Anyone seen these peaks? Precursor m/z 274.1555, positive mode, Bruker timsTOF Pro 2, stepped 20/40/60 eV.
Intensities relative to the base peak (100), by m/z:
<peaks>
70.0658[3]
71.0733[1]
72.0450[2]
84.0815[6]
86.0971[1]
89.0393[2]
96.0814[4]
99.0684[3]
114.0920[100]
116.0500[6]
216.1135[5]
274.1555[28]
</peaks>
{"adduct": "[M+H]+", "neutral_mass": "273.1477", "fragments": "216.1135 C12H14N3O+, 116.0500 C8H6N+, 114.0920 C6H12NO+, 96.0814 C6H10N+, 84.0815 C5H10N+, 70.0658 C4H8N+", "formula": "C15H19N3O2", "rdbe": "8", "smiles": "CC1CN(CC(=O)NCc2cccc(C#N)c2)CCO1"}
